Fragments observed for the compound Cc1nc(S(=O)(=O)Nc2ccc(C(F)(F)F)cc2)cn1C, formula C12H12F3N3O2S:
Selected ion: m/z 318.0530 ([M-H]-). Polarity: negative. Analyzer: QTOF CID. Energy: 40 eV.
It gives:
<mz>95.061 145.028 158.022 159.030 194.072 214.078 218.053 238.060 239.068 258.034 278.040 318.054</mz>
<intensity>4 6 21 100 14 7 5 36 31 4 17 29</intensity>
CCS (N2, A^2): 170.1
